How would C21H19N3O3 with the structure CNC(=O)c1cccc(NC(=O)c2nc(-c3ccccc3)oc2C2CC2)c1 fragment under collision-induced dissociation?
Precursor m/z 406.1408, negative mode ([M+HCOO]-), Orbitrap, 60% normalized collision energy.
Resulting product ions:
44.998 100.0
92.050 38.8
184.076 26.6
41.998 15.8
175.051 12.5
118.029 12.0
106.029 6.9
227.082 4.5
